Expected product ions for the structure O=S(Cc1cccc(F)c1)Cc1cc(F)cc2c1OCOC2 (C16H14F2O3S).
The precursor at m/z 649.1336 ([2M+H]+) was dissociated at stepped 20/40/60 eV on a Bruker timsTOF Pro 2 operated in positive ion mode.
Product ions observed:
Tall (> 30 %): 137.0407, 167.0509, 295.0599 [C15H13F2O2S+]
Medium (5–30 %): 109.0456
Short (≤ 5 %): 169.0118 [C8H6FOS+], 245.0777, 277.0491 [C15H11F2OS+]
CCS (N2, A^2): 234.6
